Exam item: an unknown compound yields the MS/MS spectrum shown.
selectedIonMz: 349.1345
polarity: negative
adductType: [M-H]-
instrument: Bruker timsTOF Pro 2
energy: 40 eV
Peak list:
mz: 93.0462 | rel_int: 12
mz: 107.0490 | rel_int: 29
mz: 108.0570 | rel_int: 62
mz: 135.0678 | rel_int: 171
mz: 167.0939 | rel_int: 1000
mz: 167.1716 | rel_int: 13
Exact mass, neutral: 350.1413. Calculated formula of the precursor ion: C16H21N4O3S-. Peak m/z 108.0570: C5H6N3-. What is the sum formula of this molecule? C16H22N4O3S. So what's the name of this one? 4-[(3S,4S)-1-[(3,4-dimethylphenyl)methanesulfonyl]-4-methoxypyrrolidin-3-yl]-1H-1,2,3-triazole. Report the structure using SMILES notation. COC1CN(S(=O)(=O)Cc2ccc(C)c(C)c2)CC1c1c[nH]nn1.
